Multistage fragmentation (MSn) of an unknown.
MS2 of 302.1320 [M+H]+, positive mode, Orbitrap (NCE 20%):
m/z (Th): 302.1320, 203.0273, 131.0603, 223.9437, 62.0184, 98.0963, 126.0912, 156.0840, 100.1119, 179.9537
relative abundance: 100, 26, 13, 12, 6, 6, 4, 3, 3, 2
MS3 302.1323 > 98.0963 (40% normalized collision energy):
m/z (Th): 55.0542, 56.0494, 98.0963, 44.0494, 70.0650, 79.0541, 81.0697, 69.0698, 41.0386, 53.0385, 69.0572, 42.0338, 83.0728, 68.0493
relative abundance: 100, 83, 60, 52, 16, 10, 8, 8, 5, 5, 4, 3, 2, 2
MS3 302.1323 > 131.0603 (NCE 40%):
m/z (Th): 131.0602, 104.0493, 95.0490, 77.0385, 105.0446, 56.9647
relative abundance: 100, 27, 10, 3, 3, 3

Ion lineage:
C16H20N3OS+ -(C10H8N2OS)-> C6H12N+
C16H20N3OS+ -(C8H13NOS)-> C8H7N2+
{"formula": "C16H19N3OS", "smiles": "O=C(CSc1ncnc2ccccc12)N1CCCCCC1"}
